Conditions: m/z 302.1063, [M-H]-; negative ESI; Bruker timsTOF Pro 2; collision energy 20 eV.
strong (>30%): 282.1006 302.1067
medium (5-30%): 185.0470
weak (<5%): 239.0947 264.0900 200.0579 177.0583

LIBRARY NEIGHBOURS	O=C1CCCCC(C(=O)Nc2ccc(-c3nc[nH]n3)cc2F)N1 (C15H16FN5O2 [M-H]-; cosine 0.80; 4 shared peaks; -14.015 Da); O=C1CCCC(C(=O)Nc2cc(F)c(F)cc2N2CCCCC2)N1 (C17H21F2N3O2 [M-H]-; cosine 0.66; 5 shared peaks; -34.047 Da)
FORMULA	C14H14FN5O2
FRAGMENTS	282.1006 C14H12N5O2-; 185.0470 C9H5N4O-
SMILES	O=C1CCCC(C(=O)Nc2ccc(-c3nc[nH]n3)cc2F)N1
NAME	N-[2-fluoro-4-(1H-1,2,4-triazol-3-yl)phenyl]-6-oxopiperidine-2-carboxamide
